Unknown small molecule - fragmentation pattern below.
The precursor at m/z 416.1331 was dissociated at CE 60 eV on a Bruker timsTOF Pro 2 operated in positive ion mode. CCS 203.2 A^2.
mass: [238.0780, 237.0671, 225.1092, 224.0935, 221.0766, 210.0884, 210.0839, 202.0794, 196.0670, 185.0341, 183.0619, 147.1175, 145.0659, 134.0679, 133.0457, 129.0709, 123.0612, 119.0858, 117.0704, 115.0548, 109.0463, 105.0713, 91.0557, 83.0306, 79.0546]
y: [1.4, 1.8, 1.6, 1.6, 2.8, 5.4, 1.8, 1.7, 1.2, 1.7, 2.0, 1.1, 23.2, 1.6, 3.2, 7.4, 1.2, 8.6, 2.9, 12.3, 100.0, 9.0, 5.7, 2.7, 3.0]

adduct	[M+H]+
neutral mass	415.1254
precursor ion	C22H23FNO4S+
fragments	133.0457 C9H6F+; 119.0858 C9H11+; 109.0463 C7H6F+; 79.0546 C6H7+
diagnostic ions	109.0463 = fluorobenzyl
formula	C22H22FNO4S
rdbe	12
groups	amide, benzene ring, furan, aryl fluoride
smiles	Cc1ccc2c(CC(=O)N(Cc3ccc(F)cc3)C3CCS(=O)(=O)C3)coc2c1
